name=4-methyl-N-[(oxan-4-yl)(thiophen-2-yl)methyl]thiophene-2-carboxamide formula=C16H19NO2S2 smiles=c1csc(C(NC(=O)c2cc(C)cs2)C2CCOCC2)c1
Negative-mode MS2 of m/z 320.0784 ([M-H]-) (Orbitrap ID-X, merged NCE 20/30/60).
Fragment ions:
strong (>30%): 320.0783 [C16H18NO2S2-] 97.0114 [C5H5S-]
medium (5-30%): 222.0588 [C11H12NO2S-] 179.0528 [C10H11OS-] 110.0606 [C6H8NO-] 82.9958 [C4H3S-] 56.9802 41.9981 [CNO-]
